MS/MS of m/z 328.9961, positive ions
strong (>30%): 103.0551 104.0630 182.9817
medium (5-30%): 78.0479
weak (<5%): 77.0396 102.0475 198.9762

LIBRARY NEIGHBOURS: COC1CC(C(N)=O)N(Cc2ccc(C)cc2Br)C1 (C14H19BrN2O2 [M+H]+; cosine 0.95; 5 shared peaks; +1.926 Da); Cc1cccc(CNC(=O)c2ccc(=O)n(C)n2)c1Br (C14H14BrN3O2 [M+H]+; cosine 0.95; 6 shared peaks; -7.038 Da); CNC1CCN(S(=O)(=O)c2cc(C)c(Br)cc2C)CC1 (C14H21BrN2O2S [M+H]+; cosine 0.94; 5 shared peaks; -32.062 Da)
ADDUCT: [M+H]+
FORMULA: C12H13BrN2O2S
SMILES: Cc1ccn(S(=O)(=O)c2cc(Br)c(C)cc2C)n1
INSTRUMENT: Bruker timsTOF Pro 2
COLLISION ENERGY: 40 eV
CCS: 162.1
